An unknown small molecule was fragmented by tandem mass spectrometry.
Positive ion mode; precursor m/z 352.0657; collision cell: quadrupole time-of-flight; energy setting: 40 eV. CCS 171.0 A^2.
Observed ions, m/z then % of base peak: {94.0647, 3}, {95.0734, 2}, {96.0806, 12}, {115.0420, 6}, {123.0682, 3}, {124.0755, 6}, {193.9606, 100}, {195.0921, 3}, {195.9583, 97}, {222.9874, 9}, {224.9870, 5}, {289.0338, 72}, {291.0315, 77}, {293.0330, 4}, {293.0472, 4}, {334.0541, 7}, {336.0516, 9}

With [M+H]+ as the ion type, we get M = 352.0657 - 1.0073 = 351.0584.
The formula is C15H18BrN3O2 (+0.5 ppm, RDBE 8).
Working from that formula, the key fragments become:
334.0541 C15H17BrN3O+, loss of water (H2O)
289.0338 C14H14BrN2+, loss of CH5NO2
222.9874 C9H8BrN2+, loss of C6H11NO2
193.9606 C8H5BrN+, loss of C7H14N2O2
124.0755 C7H10NO+, loss of C8H9BrN2O
115.0420 C8H5N+, loss of C7H14BrN2O2
96.0806 C6H10N+, loss of C9H9BrN2O2
These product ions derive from N#Cc1ccc(CN2CCCC(O)(CC(N)=O)C2)c(Br)c1, molecular formula C15H18BrN3O2.
